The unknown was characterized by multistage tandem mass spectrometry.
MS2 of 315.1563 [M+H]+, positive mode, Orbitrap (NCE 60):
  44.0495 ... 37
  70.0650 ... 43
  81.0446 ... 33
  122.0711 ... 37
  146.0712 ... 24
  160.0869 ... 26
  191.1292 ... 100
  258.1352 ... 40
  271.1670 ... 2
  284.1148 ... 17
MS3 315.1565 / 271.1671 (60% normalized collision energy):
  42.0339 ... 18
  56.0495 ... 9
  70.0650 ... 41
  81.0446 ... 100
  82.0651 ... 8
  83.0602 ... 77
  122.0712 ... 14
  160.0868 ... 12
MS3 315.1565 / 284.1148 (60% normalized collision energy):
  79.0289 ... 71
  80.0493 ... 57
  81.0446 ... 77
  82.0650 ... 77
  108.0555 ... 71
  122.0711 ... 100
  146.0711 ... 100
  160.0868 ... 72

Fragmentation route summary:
C15H19N6O2+, minus CO2 gives C14H19N6+
C15H19N6O2+, minus CH5N gives C14H14N5O2+
{"formula": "C15H18N6O2", "smiles": "Cn1c(=O)cc(N2CC3CN(c4ccncn4)CC3C2)[nH]c1=O"}
